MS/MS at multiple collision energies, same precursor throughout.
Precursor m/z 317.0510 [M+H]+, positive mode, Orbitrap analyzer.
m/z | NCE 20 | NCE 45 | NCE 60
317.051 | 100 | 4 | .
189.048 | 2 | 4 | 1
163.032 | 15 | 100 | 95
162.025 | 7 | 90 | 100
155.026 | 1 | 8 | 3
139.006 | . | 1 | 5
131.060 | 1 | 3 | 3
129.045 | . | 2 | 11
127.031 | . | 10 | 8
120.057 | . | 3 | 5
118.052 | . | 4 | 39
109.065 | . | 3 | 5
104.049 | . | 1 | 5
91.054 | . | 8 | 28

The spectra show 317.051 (C16H14ClN2OS+) as the strongest signal at low energy, with 162.025 (C8H6N2S+) taking its place at high energy.
Q: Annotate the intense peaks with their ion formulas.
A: 163.032 C8H7N2S+; 162.025 C8H6N2S+; 129.045 C8H5N2+; 127.031 C7H8Cl+; 91.054 C7H7+
Q: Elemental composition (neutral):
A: C16H13ClN2OS
Q: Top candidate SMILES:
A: C(CSc1ncnc2ccccc12)Oc1ccc(Cl)cc1
